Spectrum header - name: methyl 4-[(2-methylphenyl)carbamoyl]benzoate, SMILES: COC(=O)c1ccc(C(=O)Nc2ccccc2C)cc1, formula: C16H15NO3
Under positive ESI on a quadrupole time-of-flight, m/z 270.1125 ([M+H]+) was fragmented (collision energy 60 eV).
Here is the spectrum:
mass | Height
----- | -----
74.0150 | 11
75.0228 | 96
77.0385 | 46
79.0542 | 3
91.0179 | 5
91.0543 | 5
92.0256 | 18
103.0179 | 67
105.0337 | 3
107.0494 | 3
119.0130 | 100
120.0206 | 62
135.0443 | 35
163.0428 | 7
